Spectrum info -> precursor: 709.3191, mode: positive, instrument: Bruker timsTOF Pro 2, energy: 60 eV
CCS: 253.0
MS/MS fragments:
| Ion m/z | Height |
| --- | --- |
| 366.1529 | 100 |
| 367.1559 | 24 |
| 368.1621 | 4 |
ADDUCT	[2M+Na]+
NEUTRAL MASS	343.1644
FORMULA	C17H21N5O3
FRAGMENTS	366.1529 C17H21N5NaO3+
